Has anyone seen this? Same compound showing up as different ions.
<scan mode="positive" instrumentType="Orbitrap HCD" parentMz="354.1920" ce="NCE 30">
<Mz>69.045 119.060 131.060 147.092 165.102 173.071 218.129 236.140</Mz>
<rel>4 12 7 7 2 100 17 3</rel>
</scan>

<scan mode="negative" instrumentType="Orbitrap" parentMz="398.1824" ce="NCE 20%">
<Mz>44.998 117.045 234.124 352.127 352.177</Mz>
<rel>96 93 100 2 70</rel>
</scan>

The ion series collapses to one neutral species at 353.1847 from 354.1920 as [M+H]+, 353.1842 from 398.1824 as [M+HCOO]-.
formula	C19H23N5O2
fragments	from the [M+HCOO]- precursor, 352.177 C19H22N5O2-, 234.124 C12H16N3O2-, 117.045 C7H5N2-
smiles	O=C(CCn1ccc2cccnc21)NC1CC(Cn2cccn2)CC1O
